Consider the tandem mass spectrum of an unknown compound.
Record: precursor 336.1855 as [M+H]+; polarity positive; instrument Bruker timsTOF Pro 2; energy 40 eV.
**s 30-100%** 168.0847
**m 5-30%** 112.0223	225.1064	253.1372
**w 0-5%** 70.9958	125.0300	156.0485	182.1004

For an [M+H]+ ion, the uncharged species has mass 336.1855 - 1.0073 = 335.1782 Da.
Formula: C16H25N5OS, +0.7 ppm, RDBE 7 (one of 27 candidates at 10 ppm).
Taking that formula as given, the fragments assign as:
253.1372 C13H21N2OS+, loss of C3H5N3
225.1064 C11H17N2OS+, loss of C5H9N3
182.1004 C10H16NS+, loss of C6H10N4O
168.0847 C9H14NS+, loss of C7H12N4O
112.0223 C5H6NS+, loss of C11H20N4O
Fragment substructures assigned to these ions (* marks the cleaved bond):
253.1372 *C1COCCN1Cc1csc(CCC(C)C)n1
225.1064 *OCCN(*)Cc1csc(CCC(C)C)n1
168.0847 *Cc1csc(CCC(C)C)n1
The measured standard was 3-(1-methyl-1H-1,2,4-triazol-5-yl)-4-{[2-(3-methylbutyl)-1,3-thiazol-4-yl]methyl}morpholine (C16H25N5OS), SMILES CC(C)CCc1nc(CN2CCOCC2c2ncnn2C)cs1.
